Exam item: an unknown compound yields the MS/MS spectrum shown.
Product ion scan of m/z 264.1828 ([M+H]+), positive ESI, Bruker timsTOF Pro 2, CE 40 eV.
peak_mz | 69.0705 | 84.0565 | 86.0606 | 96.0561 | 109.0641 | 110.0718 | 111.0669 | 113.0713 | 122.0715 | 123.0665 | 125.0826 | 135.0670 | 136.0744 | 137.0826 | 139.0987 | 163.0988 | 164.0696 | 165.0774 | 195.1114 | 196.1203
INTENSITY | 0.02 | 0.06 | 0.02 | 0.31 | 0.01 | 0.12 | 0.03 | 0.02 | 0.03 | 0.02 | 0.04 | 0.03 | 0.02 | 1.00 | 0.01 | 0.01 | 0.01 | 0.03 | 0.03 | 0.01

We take [M+H]+, so the intact neutral weighs 264.1828 - 1.0073 = 263.1755 Da.
Mass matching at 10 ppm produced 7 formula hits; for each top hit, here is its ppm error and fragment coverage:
C10H22FN5O2 -0.9 ppm, 9%
C11H26N3O2P -2.8 ppm, 71%
C13H21N5O +3.5 ppm, 100%
C12H26ClN3O -3.5 ppm, 65%
C12H25NO5 +8.6 ppm, 66%
Fragment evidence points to C13H21N5O; deviation +3.5 ppm, 6 rings plus double bonds.
Peak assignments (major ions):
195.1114 C8H13N5O+, loss of C5H9
165.0774 C7H9N4O+, loss of C6H13N
137.0826 C6H9N4+, loss of C7H13NO
135.0670 C6H7N4+, loss of C7H15NO
125.0826 C5H9N4+, loss of C8H13NO
122.0715 C6H8N3+, loss of C7H14N2O
110.0718 C5H8N3+, loss of C8H14N2O
96.0561 C4H6N3+, loss of C9H16N2O
84.0565 C3H6N3+, loss of C10H16N2O
Possible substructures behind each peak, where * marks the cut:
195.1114 *N1Cc2nnc(C)n2CC1C(=O)NC
137.0826 *C1Cn2c(C)nnc2CN1*
135.0670 *C1Cn2c(C)nnc2CN1*
110.0718 *Cc1nnc(C)n1C*
Spectrum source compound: CNC(=O)C1Cn2c(C)nnc2CN1CC=C(C)C, C13H21N5O.
